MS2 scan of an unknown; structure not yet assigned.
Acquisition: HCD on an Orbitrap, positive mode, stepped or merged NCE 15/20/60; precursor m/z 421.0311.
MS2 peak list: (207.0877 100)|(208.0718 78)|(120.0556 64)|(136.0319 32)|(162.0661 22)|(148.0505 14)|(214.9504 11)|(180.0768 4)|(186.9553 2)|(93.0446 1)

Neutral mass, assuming [M+H]+: 421.0311 - 1.0073 = 420.0238 Da.
Elemental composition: C17H14BrFN4O3, +1.2 ppm, RDBE 12.
Interpretation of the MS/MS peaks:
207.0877 C9H11N4O2+, loss of C8H4BrFO
162.0661 C8H8N3O+, loss of C9H7BrFNO2
148.0505 C7H6N3O+, loss of C10H9BrFNO2
136.0319 C8H5FO+, loss of C9H10BrN4O2
120.0556 C6H6N3+, loss of C11H9BrFNO3
Here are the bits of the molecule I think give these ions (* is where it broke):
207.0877 *NC(=O)c1nc(-c2cnn(C)c2)oc1C
162.0661 *c1nc(-c2cnn(C)c2)oc1C
136.0319 *c1cc2c(cc1F)OCC2*
Answer: C17H14BrFN4O3, Cc1oc(-c2cnn(C)c2)nc1C(=O)NC1COc2cc(F)c(Br)cc21
